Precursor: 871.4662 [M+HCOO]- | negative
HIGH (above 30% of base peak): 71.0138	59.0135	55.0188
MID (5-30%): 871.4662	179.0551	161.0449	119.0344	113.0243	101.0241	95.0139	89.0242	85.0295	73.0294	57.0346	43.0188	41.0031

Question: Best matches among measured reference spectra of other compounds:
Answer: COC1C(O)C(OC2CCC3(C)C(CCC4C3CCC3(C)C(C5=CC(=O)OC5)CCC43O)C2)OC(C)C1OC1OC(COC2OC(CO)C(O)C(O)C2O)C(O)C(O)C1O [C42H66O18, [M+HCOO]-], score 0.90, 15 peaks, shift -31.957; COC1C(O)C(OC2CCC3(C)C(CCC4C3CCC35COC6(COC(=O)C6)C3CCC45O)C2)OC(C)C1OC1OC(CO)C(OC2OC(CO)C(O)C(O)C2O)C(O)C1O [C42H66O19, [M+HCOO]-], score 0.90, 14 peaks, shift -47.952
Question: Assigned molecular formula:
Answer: C43H70O15
Question: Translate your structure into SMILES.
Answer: CC(=O)OC1C(OC2CCC34CC35CCC3(C)C(C6(C)CCC(C(C)(C)O)O6)C(O)CC3(C)C5CC(OC3OC(CO)C(O)C(O)C3O)C4C2(C)C)OCC(O)C1O
Question: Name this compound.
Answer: Astragaloside II
Question: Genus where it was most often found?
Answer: Astragalus
Question: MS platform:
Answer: Orbitrap ID-X, MSn scans merged into one pseudo-MS2
Question: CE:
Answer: merged NCE 20/30/40/60
